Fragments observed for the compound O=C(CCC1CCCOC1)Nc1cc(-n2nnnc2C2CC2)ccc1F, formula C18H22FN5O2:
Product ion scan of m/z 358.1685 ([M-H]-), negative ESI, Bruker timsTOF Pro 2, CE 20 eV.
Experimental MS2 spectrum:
peak 172.0643 16; peak 210.0680 4; peak 310.1562 20; peak 338.1624 100; peak 358.1686 45
Ion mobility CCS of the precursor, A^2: 198.0
